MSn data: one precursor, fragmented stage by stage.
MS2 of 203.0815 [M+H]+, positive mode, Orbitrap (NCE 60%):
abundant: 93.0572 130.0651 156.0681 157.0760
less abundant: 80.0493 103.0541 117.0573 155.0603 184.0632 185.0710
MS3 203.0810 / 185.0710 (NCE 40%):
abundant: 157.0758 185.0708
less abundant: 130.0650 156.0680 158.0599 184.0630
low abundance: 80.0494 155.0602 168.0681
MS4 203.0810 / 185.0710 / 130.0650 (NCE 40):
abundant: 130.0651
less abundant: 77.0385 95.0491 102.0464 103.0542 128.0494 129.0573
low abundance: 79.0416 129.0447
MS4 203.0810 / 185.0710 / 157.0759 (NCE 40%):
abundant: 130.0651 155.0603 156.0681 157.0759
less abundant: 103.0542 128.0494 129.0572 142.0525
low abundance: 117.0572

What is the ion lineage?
C11H11N2O2+, minus H2O gives C11H9N2O+, minus C2HNO gives C9H8N+
C11H11N2O2+, minus H2O gives C11H9N2O+, minus CO gives C10H9N2+
- Give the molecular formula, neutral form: C11H10N2O2
- Structure, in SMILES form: O=C(O)c1cccn1Cc1ccncc1
